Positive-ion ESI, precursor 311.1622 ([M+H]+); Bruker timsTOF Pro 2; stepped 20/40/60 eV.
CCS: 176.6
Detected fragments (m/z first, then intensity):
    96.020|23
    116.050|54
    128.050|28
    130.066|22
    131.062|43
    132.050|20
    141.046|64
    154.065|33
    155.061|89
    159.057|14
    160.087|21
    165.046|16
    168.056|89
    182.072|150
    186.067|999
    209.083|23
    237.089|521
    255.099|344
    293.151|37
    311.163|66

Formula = C16H18N6O
Smiles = CC(C)(C)n1cnc(C(=O)Nc2ccccc2-c2cc[nH]n2)n1
